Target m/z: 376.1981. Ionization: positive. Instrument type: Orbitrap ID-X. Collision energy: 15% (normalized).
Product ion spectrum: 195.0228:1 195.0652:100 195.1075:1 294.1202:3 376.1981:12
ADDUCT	[M+H]+
NEUTRAL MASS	375.1907
FORMULA	C18H25N5O4
PRECURSOR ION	C18H26N5O4+
SMILES	COc1cc(C(=O)NCc2nnnn2C2CCCCC2)cc(OC)c1OC
